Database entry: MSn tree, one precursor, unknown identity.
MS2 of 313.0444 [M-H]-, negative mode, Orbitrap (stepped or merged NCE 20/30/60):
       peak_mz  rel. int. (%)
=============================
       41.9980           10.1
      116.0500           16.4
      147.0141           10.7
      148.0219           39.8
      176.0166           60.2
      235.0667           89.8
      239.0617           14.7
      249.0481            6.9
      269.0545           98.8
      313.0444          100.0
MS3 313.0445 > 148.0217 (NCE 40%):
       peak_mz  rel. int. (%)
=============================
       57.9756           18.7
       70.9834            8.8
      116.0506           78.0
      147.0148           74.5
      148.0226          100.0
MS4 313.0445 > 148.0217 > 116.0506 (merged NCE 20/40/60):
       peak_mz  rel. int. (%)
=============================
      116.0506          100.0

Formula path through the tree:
C16H10FN2O2S- -(C8H4FNO2)-> C8H6NS- -(S)-> C8H6N-
1. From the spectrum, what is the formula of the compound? C16H11FN2O2S
2. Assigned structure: O=C1CSC2(C(=O)Nc3ccccc32)N1c1cccc(F)c1
